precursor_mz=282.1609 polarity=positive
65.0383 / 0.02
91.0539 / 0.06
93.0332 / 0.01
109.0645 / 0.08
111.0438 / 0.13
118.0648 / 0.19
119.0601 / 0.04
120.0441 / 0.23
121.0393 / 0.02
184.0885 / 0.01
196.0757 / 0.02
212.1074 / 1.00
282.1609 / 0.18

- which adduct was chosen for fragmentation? [M+H]+
- State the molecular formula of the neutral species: C17H19N3O
- Peak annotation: 212.1074 C14H14NO+, 120.0441 C7H6NO+, 119.0601 C7H7N2+, 118.0648 C8H8N+, 91.0539 C7H7+
- Double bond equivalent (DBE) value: 10
- Chemotaxonomic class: Organic nitrogen compounds > Organonitrogen compounds > Amines
- Anyone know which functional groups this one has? phenol, aniline nitrogen, benzene ring
- Canonical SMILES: Cc1ccc(N(CC2=NCCN2)c2cccc(O)c2)cc1
- Chemical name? phentolamine
- MS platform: Orbitrap ID-X
- Energy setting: stepped or merged NCE 20/30/60
